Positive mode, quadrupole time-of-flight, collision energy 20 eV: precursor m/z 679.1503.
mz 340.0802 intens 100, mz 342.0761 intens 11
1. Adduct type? [2M+H]+
2. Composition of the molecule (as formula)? C14H17N3O3S2
